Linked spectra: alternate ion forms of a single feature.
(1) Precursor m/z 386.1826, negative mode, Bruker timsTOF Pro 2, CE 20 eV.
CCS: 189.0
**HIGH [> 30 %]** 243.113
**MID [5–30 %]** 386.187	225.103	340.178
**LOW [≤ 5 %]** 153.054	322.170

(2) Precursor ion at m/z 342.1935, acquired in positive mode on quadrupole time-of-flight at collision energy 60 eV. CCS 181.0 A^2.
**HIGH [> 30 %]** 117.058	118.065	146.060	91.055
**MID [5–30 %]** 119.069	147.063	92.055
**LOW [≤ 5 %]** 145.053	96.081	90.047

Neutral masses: 341.1844 from 386.1826 as [M+HCOO]-, 341.1862 from 342.1935 as [M+H]+.
Formula	C18H23N5O2
Fragments	from the [M+HCOO]- precursor, 340.178 C18H22N5O2-; 322.170 C18H20N5O-; 243.113 C14H15N2O2-; 225.103 C14H13N2O-
Smiles	c1cnc(C2CC2)c(C(=O)N2CCCC(O)(Cc3nncn3C)C2)c1
